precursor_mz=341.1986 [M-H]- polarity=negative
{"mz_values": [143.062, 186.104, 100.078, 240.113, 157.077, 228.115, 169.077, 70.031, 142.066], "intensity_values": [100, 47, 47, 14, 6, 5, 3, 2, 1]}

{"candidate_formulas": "C10H28FN8O2P (+0.6 ppm), C19H26N4O2 (+0.9 ppm), C14H29F3N4S (-1.8 ppm), C15H22N10 (+8.7 ppm); 33 CHNOPSFCl formulas within 10 ppm", "formula": "C19H26N4O2", "fragments": "186.104 C11H12N3-, 143.062 C9H7N2-, 100.078 C5H10NO-", "smiles": "CC(C)(C)C(=O)NCCC(=O)NCCNc1ccc2ccccc2n1", "instrument": "Bruker timsTOF Pro 2", "collision_energy": "40 eV", "ccs": "191.0"}
